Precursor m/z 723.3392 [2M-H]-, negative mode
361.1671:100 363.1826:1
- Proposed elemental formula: C21H22N4O2
- Instrument: Bruker timsTOF Pro 2
- CE: 20 eV
- Collision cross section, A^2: 261.4
